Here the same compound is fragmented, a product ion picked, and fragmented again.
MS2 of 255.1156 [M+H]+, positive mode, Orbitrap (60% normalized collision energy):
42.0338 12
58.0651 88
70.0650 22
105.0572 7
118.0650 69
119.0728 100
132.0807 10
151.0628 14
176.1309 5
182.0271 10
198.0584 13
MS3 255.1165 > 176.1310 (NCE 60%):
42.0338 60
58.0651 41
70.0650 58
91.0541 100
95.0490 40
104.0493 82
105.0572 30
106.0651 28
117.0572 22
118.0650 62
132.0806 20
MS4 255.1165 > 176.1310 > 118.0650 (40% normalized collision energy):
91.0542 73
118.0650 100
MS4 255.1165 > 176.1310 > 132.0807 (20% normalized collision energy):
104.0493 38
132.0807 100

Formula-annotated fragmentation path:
C12H19N2O2S+ -(CH3O2S)-> C11H16N2+ -(C3H8N)-> C8H8N+
C12H19N2O2S+ -(CH3O2S)-> C11H16N2+ -(C2H6N)-> C9H10N+
formula: C12H18N2O2S
smiles: CN1CCN(c2ccc(S(C)(=O)=O)cc2)CC1
